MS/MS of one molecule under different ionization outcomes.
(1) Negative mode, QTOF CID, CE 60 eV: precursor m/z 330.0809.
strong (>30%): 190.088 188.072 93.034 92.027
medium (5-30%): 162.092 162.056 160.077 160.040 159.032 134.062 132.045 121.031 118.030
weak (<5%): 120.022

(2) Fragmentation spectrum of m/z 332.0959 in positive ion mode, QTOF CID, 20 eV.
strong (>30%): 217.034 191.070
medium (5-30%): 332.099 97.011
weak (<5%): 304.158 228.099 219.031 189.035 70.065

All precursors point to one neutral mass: 331.0882 from 330.0809 as [M-H]-, 331.0886 from 332.0959 as [M+H]+.
Question: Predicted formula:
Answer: C17H17NO4S
Question: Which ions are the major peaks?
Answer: from the [M+H]+ precursor, 217.034 C12H9O2S+, 97.011 C5H5S+
Question: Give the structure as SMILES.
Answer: O=C(O)C1CCCN1C(=O)c1cccc(OCc2cccs2)c1
